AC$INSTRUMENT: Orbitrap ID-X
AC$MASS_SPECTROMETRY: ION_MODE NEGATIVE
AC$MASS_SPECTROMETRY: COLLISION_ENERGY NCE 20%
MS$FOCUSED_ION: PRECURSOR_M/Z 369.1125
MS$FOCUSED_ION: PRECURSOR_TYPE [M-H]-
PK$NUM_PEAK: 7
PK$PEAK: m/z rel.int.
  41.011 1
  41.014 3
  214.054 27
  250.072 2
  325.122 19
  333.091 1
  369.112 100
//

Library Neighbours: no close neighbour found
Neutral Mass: 370.1199
Formula: C16H22N2O6S
Fragments: 325.122 C15H21N2O4S-; 214.054 C9H12NO3S-
Groups: carboxylic acid, amide, sulfonamide, piperidine, pyrrolidine, furan
Smiles: Cc1oc(C(=O)N2CCCC(C(=O)O)C2)cc1S(=O)(=O)N1CCCC1
